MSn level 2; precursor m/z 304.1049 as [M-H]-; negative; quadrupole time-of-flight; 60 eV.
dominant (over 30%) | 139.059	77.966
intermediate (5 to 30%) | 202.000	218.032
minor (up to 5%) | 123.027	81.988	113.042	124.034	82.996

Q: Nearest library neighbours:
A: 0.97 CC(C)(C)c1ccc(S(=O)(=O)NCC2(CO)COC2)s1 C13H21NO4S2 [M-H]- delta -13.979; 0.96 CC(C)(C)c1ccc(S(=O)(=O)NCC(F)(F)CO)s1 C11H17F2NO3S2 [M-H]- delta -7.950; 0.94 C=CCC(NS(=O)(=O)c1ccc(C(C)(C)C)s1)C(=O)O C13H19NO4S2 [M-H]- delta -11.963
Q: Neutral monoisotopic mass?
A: 305.1119
Q: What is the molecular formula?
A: C13H23NO3S2
Q: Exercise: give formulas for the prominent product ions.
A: 218.032 C8H12NO2S2-, 202.000 C7H8NO2S2-, 139.059 C8H11S-, 77.966 NO2S-
Q: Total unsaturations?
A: 3
Q: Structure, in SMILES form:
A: CC(C)C(CO)NS(=O)(=O)c1ccc(C(C)(C)C)s1
Q: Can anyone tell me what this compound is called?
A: 5-tert-butyl-N-[(2S)-1-hydroxy-3-methylbutan-2-yl]thiophene-2-sulfonamide
